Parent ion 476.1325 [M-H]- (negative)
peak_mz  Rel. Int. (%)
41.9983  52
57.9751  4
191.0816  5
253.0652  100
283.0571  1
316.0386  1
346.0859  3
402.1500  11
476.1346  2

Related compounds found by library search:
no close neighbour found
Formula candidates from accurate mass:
C22H27N3O5S2 (+1.2 ppm), C21H23N3O10 (+3.0 ppm), C19H32Cl2F2NO4P (-3.4 ppm); 155 CHNOPSFCl formulas within 5 ppm
Chemical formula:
C22H27N3O5S2
Note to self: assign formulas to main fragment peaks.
253.0652 C11H13N2O3S-; 57.9751 CNS-; 41.9983 CNO-
Structure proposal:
CCCCN1C(SCC(=O)NCc2cccc(OC)c2OC)=NS(=O)(=O)c2ccccc21
MS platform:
Orbitrap ID-X, MSn scans merged into one pseudo-MS2
Energy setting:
NCE 15/20/40/60 merged
